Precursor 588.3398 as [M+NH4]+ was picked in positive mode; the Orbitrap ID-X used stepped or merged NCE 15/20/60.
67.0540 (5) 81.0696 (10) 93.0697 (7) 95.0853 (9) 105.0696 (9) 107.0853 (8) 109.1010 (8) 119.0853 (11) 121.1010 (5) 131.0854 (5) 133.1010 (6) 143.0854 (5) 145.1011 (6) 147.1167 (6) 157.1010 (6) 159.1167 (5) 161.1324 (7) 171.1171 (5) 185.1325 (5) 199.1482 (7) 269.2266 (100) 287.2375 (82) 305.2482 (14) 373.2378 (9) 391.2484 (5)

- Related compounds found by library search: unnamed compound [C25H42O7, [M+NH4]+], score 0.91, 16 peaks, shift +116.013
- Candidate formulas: C26H46F4N4OS2 (+1.9 ppm), C27H47Cl2F3N4O (-3.4 ppm), C29H46O11 (+3.4 ppm), C29H45F2N2O5P (+4.5 ppm); 153 CHNOPSFCl formulas within 5 ppm
- Composition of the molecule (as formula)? C29H46O11
- Major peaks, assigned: 305.2482 C20H33O2+; 287.2375 C20H31O+; 269.2266 C20H29+; 119.0853 C9H11+; 81.0696 C6H9+
- Compound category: Lipids and lipid-like molecules > Prenol lipids > Terpene glycosides
- SMILES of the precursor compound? O(C1CC2C(C)(C)C(O)CCC2(C)C(CCC(C)=CCOC(=O)CC(=O)O)C1=C)C1OC(CO)C(O)C(O)C1O
